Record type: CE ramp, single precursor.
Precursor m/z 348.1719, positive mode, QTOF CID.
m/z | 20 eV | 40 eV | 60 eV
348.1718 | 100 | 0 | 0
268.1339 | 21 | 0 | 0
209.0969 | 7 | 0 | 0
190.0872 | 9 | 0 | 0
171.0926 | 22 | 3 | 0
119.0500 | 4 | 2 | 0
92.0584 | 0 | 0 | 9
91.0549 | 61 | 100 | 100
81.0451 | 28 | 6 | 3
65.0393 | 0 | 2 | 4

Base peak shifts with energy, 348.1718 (C21H22N3O2+) first, then 91.0549 (C7H7+) at the top of the ramp.
Adduct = [M+H]+
Fragments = 171.0926 C11H11N2+; 91.0549 C7H7+; 81.0451 C4H5N2+
Formula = C21H21N3O2
Smiles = c1nn(Cc2ccccc2)cc1CN(C)C(=O)C1Cc2ccccc2O1
